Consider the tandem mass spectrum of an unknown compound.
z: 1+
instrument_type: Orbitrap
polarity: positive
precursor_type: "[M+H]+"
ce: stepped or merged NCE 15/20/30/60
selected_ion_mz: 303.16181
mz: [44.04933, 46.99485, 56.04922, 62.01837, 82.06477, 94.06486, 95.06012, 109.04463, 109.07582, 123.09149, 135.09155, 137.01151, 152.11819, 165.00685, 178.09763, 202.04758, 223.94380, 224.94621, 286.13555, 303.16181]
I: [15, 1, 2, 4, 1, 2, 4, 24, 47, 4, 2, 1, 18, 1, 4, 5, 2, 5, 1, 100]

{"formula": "C16H19FN4O", "smiles": "Cn1ncc2c1CCCN(C(=O)NCc1ccc(F)cc1)C2"}
